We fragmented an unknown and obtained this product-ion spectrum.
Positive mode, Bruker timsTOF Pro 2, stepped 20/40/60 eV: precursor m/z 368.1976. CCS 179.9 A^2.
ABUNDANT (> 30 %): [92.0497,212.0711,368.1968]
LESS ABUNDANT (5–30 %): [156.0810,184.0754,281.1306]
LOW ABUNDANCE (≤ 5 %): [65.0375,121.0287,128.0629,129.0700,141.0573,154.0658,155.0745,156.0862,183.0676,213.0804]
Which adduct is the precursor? [M+H]+
What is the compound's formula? C21H25N3O3
Deduced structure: C1C(N2CCOCC2)CCN1C(=O)c1cccc(OCc2cccnc2)c1
